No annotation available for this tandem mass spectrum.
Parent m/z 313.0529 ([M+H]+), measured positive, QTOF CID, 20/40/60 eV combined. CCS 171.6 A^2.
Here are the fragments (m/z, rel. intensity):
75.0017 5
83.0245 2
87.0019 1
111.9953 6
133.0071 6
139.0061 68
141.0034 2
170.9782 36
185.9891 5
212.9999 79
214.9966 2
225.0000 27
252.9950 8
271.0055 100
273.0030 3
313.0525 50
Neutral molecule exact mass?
312.0448
Give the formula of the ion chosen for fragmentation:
C12H14ClN4O2S+
Formula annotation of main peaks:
271.0055 C9H8ClN4O2S+, 225.0000 C8H6ClN4S+, 212.9999 C7H6ClN4S+
What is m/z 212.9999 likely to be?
C7H6ClN4S+
Neutral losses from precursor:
C3H6 (propene) to 271.0055; C4H8O2 (C4H8O2) to 225.0000
Formula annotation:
C12H13ClN4O2S
What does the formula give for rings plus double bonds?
8
Groups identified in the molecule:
amide, pyridine, aryl chloride
Give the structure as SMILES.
CC(C)OCC(=O)Nc1nc(-c2ncccc2Cl)ns1
Name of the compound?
N-[3-(3-chloropyridin-2-yl)-1,2,4-thiadiazol-5-yl]-2-(propan-2-yloxy)acetamide
